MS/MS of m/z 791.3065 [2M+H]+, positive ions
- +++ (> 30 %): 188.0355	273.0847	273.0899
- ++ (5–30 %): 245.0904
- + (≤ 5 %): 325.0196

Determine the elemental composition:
C21H21N3O5
Give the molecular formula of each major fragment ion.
245.0904 C13H13N2O3+; 188.0355 C10H6NO3+
SMILES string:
CCN(CC(=O)Nc1ccc(OC)cc1)C(=O)c1ccc2c(c1)C(=O)N(C)C2=O
MS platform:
Bruker timsTOF Pro 2
Collision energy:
stepped 20/40/60 eV
CCS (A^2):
288.1
